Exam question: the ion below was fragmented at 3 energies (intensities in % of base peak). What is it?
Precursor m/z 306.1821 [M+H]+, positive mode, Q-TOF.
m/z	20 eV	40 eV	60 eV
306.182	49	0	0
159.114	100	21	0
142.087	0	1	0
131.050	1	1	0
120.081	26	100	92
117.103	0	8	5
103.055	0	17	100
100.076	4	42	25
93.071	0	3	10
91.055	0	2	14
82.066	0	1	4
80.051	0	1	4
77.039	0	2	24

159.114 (C7H15N2O2+) dominates at low energy and 103.055 (C8H7+) at high energy.
What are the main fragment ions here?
159.114 C7H15N2O2+, 120.081 C8H10N+, 103.055 C8H7+, 100.076 C5H10NO+, 93.071 C7H9+, 91.055 C7H7+, 77.039 C6H5+
Anyone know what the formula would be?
C16H23N3O3
Top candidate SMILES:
CC(=O)NCC1CN(C(=O)C(N)Cc2ccccc2)CCO1
